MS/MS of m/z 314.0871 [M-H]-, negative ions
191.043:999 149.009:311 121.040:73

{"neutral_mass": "315.0943", "formula": "C12H12F3N5O2", "groups": "amide, pyrazole, trifluoromethyl", "smiles": "CC(C(=O)Nc1cnn(C)c1)n1nc(C(F)(F)F)ccc1=O", "instrument": "Orbitrap ID-X", "collision_energy": "20% (normalized)"}
